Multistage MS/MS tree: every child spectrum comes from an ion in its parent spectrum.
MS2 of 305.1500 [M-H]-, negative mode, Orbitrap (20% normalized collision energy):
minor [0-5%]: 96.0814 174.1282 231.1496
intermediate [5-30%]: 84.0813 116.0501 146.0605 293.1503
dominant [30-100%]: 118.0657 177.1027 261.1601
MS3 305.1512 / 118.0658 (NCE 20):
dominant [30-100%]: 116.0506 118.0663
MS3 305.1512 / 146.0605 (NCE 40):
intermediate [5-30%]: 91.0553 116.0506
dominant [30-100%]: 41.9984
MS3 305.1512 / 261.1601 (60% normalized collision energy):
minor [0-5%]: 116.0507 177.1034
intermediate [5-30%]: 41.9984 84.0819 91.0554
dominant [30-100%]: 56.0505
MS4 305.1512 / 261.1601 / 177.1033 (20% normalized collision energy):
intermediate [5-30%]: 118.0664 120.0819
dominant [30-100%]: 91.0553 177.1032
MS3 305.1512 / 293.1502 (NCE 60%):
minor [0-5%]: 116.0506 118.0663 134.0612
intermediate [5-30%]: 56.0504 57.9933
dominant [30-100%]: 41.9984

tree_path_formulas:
C16H21N2O4-, minus C8H13NO4 gives C8H8N-
C16H21N2O4-, minus C7H13NO3 gives C9H8NO-
C16H21N2O4-, minus CO2 gives C15H21N2O2-, minus C5H8O gives C10H13N2O-
C16H21N2O4-, minus C gives C15H21N2O4-
1. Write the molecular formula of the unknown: C16H22N2O4
2. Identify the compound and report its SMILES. Cc1cccc(C(NC(=O)N(C)C2CCOCC2)C(=O)O)c1
